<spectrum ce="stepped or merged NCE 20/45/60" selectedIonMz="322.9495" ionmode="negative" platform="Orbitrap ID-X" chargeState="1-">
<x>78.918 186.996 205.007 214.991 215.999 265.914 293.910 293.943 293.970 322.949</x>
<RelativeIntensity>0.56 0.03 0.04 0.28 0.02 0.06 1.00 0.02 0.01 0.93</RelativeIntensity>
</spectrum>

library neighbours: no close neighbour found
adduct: [M-H]-
formula: C12H9BrN2O2S
precursor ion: C12H8BrN2O2S-
rdbe: 9
smiles: CCOc1c(Br)ccc2c1sc1nc[nH]c(=O)c12
